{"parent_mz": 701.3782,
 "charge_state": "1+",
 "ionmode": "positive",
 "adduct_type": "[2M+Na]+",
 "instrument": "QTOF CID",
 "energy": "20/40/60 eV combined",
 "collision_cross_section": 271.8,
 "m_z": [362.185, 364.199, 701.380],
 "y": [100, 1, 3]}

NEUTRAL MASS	339.1947
FORMULA	C20H25N3O2
PRECURSOR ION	C40H50N6NaO4+
FRAGMENTS	362.185 C20H25N3NaO2+
